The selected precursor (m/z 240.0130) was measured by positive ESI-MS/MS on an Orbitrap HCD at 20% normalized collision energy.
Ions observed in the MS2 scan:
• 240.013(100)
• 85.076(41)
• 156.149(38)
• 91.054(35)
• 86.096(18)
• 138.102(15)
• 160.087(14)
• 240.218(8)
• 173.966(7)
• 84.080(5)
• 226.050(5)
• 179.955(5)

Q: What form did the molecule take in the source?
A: [M+H-H2O]+
Q: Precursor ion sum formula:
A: C9H11BrN3+
Q: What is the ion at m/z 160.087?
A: C9H10N3+
Q: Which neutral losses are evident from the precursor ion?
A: BrH (hydrogen bromide) to 160.087
Q: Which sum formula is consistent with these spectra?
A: C9H12BrN3O
Q: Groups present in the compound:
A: alcohol, pyrimidine, aryl bromide
Q: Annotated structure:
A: OC1(CNc2ncncc2Br)CCC1
Q: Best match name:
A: 1-{[(5-bromopyrimidin-4-yl)amino]methyl}cyclobutan-1-ol
